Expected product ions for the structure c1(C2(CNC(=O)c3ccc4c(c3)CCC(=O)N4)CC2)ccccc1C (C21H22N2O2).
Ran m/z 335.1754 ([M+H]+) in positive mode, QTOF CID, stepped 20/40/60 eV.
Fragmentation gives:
peak_mz:91.0544, height:79, id:C7H7+
peak_mz:104.0497, height:31, id:C7H6N+
peak_mz:105.0700, height:32, id:C8H9+
peak_mz:115.0546, height:56, id:C9H7+
peak_mz:117.0651, height:112
peak_mz:118.0657, height:155, id:C8H8N+
peak_mz:130.0774, height:23, id:C10H10+
peak_mz:145.1014, height:34, id:C11H13+
peak_mz:146.0606, height:100, id:C9H8NO+
peak_mz:174.0556, height:999, id:C10H8NO2+
peak_mz:335.1749, height:76, id:C21H23N2O2+
CCS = 186.4
